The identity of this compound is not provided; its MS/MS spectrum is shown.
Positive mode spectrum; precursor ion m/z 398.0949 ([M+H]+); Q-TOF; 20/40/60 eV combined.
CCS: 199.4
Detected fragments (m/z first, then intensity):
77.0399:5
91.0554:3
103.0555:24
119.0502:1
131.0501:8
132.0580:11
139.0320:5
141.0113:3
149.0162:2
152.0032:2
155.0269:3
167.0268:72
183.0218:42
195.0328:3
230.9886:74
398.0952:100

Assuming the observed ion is [M+H]+, M is 398.0949 - 1.0073 = 397.0876 Da.
Mass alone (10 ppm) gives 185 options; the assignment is C17H20ClN3O4S, error +3.3 ppm, RDBE 9.
With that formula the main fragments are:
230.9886 C9H8ClO3S+, loss of C8H13N3O
131.0501 C9H7O+, loss of C8H14ClN3O3S
103.0555 C8H7+, loss of C9H14ClN3O4S
77.0399 C6H5+, loss of C11H16ClN3O4S; phenyl
What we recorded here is 7-chloro-N-[5-(cyclopentylmethyl)-1,3,4-oxadiazol-2-yl]-2-methyl-2,3-dihydro-1-benzofuran-5-sulfonamide, with formula C17H20ClN3O4S and SMILES CC1Cc2cc(S(=O)(=O)Nc3nnc(CC4CCCC4)o3)cc(Cl)c2O1.
